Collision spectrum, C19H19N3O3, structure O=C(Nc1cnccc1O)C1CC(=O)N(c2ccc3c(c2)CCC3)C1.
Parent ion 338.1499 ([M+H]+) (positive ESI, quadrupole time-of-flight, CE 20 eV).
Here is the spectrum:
#m/z,Height,Annotation
111.0557,194,C5H7N2O+
146.0969,72,C10H12N+
193.0612,999,C9H9N2O3+
320.1395,26,C19H18N3O2+
338.1504,160,C19H20N3O3+
Ion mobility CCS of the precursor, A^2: 186.1
